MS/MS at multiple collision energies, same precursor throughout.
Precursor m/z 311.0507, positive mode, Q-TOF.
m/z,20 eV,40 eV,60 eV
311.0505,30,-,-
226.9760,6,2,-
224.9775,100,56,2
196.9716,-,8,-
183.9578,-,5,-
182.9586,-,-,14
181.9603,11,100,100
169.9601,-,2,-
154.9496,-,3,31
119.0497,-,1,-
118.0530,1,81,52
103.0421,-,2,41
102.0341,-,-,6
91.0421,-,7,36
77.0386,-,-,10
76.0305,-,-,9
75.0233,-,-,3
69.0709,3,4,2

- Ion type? [M+H]+
- Main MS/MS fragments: 224.9775 C7H6BrN4+, 154.9496 C6H4Br+
- Top-ranked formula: C12H15BrN4O
- Inferred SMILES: CC(C)(O)CCn1nnc(-c2ccc(Br)cc2)n1
- What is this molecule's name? 4-[5-(4-bromophenyl)-2H-1,2,3,4-tetrazol-2-yl]-2-methylbutan-2-ol
